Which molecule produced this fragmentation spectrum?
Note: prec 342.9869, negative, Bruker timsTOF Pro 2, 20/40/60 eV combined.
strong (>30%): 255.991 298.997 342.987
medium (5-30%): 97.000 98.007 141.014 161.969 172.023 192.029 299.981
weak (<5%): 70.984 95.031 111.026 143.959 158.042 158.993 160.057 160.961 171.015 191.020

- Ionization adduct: [M-H]-
- Provide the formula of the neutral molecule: C12H9FN2O5S2
- Which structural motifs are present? carboxylic acid; amide; aniline nitrogen; sulfonamide; benzene ring; thiophene; aryl fluoride
- Best-matching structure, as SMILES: NC(=O)c1sccc1NS(=O)(=O)c1cc(F)cc(C(=O)O)c1
